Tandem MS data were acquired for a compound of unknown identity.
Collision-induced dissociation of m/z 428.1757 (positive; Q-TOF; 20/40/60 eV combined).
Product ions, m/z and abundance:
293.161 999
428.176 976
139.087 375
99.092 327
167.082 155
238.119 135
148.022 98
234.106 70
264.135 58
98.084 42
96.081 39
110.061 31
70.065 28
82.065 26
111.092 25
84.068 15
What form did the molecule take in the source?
[M+H]+
Elemental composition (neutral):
C21H25N5O3S
Elucidated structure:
O=C(CN1C(=O)NC2(CCCC2)C1=O)N1CCN(Cc2nc3ccccc3s2)CC1
